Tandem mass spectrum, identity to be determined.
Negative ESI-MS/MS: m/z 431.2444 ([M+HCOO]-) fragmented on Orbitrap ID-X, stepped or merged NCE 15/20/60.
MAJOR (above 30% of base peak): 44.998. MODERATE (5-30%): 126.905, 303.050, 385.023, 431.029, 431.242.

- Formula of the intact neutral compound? C24H34O4
- Putative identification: bufalin
- What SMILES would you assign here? c1oc(=O)ccc1C1CCC2(O)C3CCC4CC(O)CCC4(C)C3CCC12C
- Name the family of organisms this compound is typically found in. Bufonidae
